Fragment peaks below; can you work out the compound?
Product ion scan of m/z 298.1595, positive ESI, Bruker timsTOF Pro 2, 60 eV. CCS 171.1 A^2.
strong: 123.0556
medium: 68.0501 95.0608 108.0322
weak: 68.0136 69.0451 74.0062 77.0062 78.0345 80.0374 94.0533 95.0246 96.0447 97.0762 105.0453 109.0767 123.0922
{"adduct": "[M+H]+", "neutral_mass": "297.1511", "precursor_ion": "C14H24N3O2S+", "fragments": "123.0556 C6H7N2O+, 109.0767 C6H9N2+, 95.0608 C5H7N2+, 68.0501 C4H6N+", "formula": "C14H23N3O2S", "groups": "amide; pyrazole", "smiles": "CCc1c(C(=O)N2CC[S+]([O-])CC2)cnn1CC(C)C"}
